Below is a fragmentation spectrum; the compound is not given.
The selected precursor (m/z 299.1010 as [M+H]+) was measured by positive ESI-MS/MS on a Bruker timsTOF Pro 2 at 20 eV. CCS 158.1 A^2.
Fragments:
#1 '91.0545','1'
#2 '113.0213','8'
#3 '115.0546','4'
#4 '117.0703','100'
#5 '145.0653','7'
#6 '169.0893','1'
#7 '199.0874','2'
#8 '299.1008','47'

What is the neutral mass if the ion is [M+H]+? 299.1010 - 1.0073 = 298.0937 Da.
Accurate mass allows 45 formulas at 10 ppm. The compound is C14H13F3N2O2 (+2.7 ppm, 8 rings plus double bonds).
Breaking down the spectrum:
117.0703 C9H9+, loss of C5H5F3N2O2
115.0546 C9H7+, loss of C5H7F3N2O2
113.0213 C3H4F3O+, loss of C11H10N2O
These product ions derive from FC(F)(F)COCc1noc(C2(c3ccccc3)CC2)n1, molecular formula C14H13F3N2O2.
